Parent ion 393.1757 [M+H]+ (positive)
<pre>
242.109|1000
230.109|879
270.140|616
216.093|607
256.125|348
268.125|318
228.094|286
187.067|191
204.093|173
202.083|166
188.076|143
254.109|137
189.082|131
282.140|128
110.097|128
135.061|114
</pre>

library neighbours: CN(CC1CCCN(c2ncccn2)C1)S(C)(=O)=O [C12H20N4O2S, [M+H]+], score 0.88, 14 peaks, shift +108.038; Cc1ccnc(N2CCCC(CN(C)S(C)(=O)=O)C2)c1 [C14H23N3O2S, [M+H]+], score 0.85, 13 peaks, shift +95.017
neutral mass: 392.1682
candidate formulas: C19H25FN4O2S (+0.5 ppm), C11H24N10O4S (-4.7 ppm), C13H30ClFN4O4S (+6.1 ppm), C12H26F2N4O8 (-8.8 ppm), C15H29N4O4PS (+9.5 ppm); 114 CHNOPSFCl formulas within 10 ppm
formula: C19H25FN4O2S
fragments: 270.140 C16H17FN3+; 268.125 C16H15FN3+; 256.125 C15H15FN3+; 242.109 C14H13FN3+; 230.109 C13H13FN3+; 228.094 C13H11FN3+; 216.093 C12H11FN3+; 187.067 C11H8FN2+
smiles: Cc1cnc(N2CCCC(CN(C)S(C)(=O)=O)C2)nc1-c1ccccc1F
instrument: Bruker timsTOF Pro 2
collision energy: 60 eV
ccs: 192.8
